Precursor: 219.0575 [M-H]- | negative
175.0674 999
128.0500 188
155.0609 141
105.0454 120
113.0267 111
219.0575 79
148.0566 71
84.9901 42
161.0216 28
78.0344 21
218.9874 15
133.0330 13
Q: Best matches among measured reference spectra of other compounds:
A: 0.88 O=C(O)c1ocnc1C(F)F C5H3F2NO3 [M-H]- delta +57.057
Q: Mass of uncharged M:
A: 220.0648
Q: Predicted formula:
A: C11H9FN2O2
Q: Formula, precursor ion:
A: C11H8FN2O2-
Q: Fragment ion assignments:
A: 175.0674 C10H8FN2-, 155.0609 C10H7N2-
Q: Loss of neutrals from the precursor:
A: CO2 (carbon dioxide) to 175.0674
Q: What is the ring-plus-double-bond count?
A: 8
Q: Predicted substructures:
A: carboxylic acid; benzene ring; pyrazole; aryl fluoride
Q: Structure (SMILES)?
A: Cn1cc(-c2ccc(F)c(C(=O)O)c2)cn1
Q: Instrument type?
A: Orbitrap ID-X
Q: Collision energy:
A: stepped or merged NCE 15/20/60
